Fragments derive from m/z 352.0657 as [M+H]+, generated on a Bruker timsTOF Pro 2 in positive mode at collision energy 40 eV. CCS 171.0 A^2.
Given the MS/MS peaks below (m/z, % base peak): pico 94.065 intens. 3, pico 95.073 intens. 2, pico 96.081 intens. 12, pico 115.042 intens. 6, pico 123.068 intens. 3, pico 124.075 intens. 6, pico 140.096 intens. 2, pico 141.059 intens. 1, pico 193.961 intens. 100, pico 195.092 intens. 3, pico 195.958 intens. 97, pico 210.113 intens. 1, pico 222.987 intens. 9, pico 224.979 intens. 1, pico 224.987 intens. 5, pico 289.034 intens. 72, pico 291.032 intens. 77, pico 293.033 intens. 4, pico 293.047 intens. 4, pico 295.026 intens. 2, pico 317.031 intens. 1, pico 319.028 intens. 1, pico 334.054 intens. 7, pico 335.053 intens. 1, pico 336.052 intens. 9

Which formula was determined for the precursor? C15H19BrN3O2+
Suggest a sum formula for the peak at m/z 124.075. C7H10NO+
Identify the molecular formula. C15H18BrN3O2
Please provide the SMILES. N#Cc1ccc(CN2CCCC(O)(CC(N)=O)C2)c(Br)c1
